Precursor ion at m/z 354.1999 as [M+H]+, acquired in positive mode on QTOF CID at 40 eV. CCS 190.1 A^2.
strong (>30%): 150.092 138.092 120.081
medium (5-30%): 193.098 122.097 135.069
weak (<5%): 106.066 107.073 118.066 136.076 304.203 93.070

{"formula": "C18H25F2N3O2", "smiles": "COc1nc(C)cc(C)c1CNC(=O)NC1CCC2(CC1)CC2(F)F", "name": "3-{1,1-difluorospiro[2.5]octan-6-yl}-1-[(2-methoxy-4,6-dimethylpyridin-3-yl)methyl]urea"}
